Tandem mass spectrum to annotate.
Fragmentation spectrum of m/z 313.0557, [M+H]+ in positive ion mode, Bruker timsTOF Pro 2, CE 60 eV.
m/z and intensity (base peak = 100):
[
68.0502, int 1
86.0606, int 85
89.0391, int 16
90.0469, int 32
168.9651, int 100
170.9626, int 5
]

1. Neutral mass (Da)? 312.0473
2. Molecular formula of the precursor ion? C13H18BrN2O2+
3. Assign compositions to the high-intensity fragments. 168.9651 C7H6Br+; 90.0469 C7H6+; 89.0391 C7H5+; 86.0606 C4H8NO+
4. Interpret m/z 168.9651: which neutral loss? C6H12N2O2
5. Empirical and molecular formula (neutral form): C13H17BrN2O2
6. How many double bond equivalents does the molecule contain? 6
7. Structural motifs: amide, secondary amine, benzene ring, morpholine, aryl bromide
8. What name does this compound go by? N-[(2-bromophenyl)methyl]-N-methylmorpholine-3-carboxamide
9. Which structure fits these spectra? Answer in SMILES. CN(Cc1ccccc1Br)C(=O)C1COCCN1
